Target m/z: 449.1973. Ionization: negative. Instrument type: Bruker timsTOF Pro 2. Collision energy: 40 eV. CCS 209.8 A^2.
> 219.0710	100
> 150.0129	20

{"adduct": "[M+HCOO]-", "candidate_formulas": "C19H28N6O2S (-0.9 ppm), C16H34F2N2O3S2 (+3.0 ppm), C17H34ClFO7 (+3.4 ppm), C12H29FN6O8 (-9.9 ppm); 106 CHNOPSFCl formulas within 10 ppm", "formula": "C19H28N6O2S", "precursor_ion": "C20H29N6O4S-", "fragments": "219.0710 C10H11N4S-, 150.0129 C6H4N3S-", "groups": "amide, urea, piperazine, thiophene, pyrimidine", "smiles": "CC(C)CC(NC(=O)N1CCN(c2ncnc3sccc23)CC1)C(=O)N(C)C"}
